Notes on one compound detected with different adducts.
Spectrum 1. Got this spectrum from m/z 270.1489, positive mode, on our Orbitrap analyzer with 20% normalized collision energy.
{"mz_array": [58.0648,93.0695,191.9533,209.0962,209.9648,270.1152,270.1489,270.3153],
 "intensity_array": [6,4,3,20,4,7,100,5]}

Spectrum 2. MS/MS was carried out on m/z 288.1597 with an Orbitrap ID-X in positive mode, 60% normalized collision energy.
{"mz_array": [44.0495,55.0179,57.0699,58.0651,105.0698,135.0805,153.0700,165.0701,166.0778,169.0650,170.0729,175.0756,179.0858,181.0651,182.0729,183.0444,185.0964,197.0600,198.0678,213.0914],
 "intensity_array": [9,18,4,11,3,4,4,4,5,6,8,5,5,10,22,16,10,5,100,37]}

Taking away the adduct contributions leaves 287.1522 from 270.1489 as [M+H-H2O]+, 287.1524 from 288.1597 as [M+H]+.
{"formula": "C17H21NO3", "fragments": "from the [M+H-H2O]+ precursor, 209.0962 C15H13O+, 93.0695 C7H9+, 58.0648 C3H8N+", "class": "Amaryllidaceae alkaloids / Galanthamine-type amaryllidaceae alkaloids", "np_class": "Alkaloids > Tyrosine alkaloids", "smiles": "COc1ccc2c3c1OC1CC(O)C=CC31CCN(C)C2", "name": "galanthamine", "reported_from": "Narcissus confusus, Lycoris sanguinea, Lycoris radiata, Leucojum aestivum and others"}
